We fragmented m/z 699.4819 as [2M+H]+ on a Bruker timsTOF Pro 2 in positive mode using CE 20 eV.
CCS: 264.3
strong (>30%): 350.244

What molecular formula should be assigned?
C19H31N3O3
Which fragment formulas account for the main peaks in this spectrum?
350.244 C19H32N3O3+
